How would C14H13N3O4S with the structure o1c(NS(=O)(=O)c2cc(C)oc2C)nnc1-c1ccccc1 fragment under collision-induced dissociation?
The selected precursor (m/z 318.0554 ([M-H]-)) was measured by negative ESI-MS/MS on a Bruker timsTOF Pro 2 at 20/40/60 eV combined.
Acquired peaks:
93.0348, 6 | 95.0504, 20 |
117.0464, 2 | 156.9965, 3 |
159.0125, 42 | 159.0443, 25 |
199.0186, 83 | 318.0554, 100
CCS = 174.7
